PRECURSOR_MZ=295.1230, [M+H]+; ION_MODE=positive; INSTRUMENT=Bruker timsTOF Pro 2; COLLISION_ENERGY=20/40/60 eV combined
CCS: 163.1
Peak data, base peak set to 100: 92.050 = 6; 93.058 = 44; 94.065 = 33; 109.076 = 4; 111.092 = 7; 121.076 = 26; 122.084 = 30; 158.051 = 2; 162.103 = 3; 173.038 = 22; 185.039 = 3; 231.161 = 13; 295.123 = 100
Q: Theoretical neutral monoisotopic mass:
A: 294.1150
Q: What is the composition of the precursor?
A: C13H19N4O2S+
Q: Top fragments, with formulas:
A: 173.038 C6H9N2O2S+, 122.084 C7H10N2+, 121.076 C7H9N2+, 111.092 C6H11N2+, 109.076 C6H9N2+, 94.065 C6H8N+, 93.058 C6H7N+, 92.050 C6H6N+
Q: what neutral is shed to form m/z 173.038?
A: C7H10N2
Q: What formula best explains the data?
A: C13H18N4O2S
Q: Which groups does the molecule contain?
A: aniline nitrogen; sulfonamide; pyridine; imidazole
Q: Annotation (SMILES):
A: CCn1cc(S(=O)(=O)N(C)c2cccc(C)n2)nc1C
